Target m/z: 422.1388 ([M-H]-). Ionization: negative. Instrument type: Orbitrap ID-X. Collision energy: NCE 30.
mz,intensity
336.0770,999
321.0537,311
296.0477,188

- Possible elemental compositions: C22H22ClN5O2 (-0.3 ppm), C13H24ClFN9O2P (-0.6 ppm), C11H25Cl2F2N9O2 (-3.7 ppm); 88 CHNOPSFCl formulas within 5 ppm
- State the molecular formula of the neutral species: C22H22ClN5O2
- Annotate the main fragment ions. 321.0537 C17H10ClN4O-; 296.0477 C17H11ClNO2-
- Assigned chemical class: 1,4-benzodiazepines
- What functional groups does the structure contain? amide, methoxy, benzene ring, aryl chloride
- Structure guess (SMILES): CCNC(=O)CC1N=C(c2ccc(Cl)cc2)c2cc(OC)ccc2-n2c(C)nnc21
